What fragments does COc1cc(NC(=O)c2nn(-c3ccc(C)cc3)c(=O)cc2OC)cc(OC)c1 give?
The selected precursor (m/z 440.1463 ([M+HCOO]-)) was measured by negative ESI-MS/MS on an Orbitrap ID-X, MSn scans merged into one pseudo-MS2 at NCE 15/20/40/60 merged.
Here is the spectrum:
215.0815 (1.00) <C12H11N2O2->, 50.0033 (0.89), 394.1396 (0.86) <C21H20N3O5->, 40.0191 (0.20), 82.0297 (0.17), 52.0189 (0.03)
